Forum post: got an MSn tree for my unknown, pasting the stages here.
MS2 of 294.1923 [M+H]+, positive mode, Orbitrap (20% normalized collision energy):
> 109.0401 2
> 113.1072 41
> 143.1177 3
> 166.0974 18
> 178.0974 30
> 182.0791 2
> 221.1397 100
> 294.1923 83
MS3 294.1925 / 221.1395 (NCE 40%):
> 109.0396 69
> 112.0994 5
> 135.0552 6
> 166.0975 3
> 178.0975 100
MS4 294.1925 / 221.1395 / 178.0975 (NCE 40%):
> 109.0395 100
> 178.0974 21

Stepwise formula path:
C14H24N5O2+, minus C3H7NO gives C11H17N4O+, minus C2H5N gives C9H12N3O+
1. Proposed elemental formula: C14H23N5O2
2. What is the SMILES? CCNC(=O)CN1CCCN(C(=O)c2ccnn2C)CC1
